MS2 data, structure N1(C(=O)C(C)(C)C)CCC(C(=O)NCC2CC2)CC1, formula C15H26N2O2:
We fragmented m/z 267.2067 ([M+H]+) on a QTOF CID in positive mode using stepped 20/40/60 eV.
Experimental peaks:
Strong (30-100%) | 112.0759 [C6H10NO+] 165.1393 [C10H17N2+] 183.1497 [C10H19N2O+] 267.2072 [C15H27N2O2+]
Medium (5-30%) | 82.0654 [C5H8N+] 84.0809 [C5H10N+] 122.0970 [C8H12N+] 181.1339 [C10H17N2O+] 196.1334 [C11H18NO2+]
Weak (0-5%) | 94.0655 [C6H8N+] 124.1003 [C7H12N2+] 148.1119 [C10H14N+]
